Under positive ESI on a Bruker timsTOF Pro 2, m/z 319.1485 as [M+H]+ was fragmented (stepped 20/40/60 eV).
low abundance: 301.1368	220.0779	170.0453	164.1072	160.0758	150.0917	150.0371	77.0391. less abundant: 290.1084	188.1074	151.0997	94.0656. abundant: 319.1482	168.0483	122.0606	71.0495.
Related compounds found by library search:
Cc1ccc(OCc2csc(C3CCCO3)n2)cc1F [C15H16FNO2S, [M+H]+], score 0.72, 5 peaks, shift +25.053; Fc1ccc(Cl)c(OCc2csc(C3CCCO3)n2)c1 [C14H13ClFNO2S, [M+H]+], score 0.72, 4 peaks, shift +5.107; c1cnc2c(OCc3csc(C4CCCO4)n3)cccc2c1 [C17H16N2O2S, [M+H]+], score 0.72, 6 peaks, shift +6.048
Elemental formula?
C17H22N2O2S
Going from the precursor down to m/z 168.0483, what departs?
C9H13NO
What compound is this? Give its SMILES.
CCOc1cc(C)ccc1NCc1csc(C2CCCO2)n1
